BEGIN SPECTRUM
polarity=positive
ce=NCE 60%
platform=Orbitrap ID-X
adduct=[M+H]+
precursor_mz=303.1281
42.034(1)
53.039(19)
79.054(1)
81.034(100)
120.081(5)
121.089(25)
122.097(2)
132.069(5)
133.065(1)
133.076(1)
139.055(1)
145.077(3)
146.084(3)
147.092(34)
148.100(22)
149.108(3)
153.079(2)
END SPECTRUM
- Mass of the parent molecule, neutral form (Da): 302.1201
- What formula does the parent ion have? C15H19N4OS+
- How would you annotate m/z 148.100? C9H12N2+
- Deduce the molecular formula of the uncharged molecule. C15H18N4OS
- Which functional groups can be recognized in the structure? aniline nitrogen; benzene ring; furan
- Translate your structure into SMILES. CN(C)c1ccc(C=NNC(=S)NCc2ccco2)cc1
